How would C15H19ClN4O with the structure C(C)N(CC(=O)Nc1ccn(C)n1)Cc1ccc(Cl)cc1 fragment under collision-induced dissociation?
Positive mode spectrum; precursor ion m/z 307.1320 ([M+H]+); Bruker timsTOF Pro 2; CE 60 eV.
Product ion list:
(89.039) 0.24 "C7H5+" / (90.046) 0.08 "C7H6+" / (99.000) 0.11 / (110.072) 0.03 "C5H8N3+" / (125.016) 1.00 "C7H6Cl+"
CCS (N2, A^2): 172.5
